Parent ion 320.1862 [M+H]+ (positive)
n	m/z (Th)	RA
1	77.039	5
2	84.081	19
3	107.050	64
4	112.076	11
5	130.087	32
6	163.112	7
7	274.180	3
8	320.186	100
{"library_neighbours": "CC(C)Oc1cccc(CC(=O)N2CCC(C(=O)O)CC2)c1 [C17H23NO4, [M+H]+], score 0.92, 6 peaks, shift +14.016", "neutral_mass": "319.1784", "formula": "C18H25NO4", "fragments": "163.112 C11H15O+, 130.087 C6H12NO2+, 112.076 C6H10NO+, 107.050 C7H7O+, 84.081 C5H10N+, 77.039 C6H5+", "name": "3-methyl-1-{2-[4-(2-methylpropoxy)phenyl]acetyl}pyrrolidine-3-carboxylic acid", "smiles": "CC(C)COc1ccc(CC(=O)N2CCC(C)(C(=O)O)C2)cc1", "instrument": "Bruker timsTOF Pro 2", "collision_energy": "20/40/60 eV combined", "ccs": "186.0"}
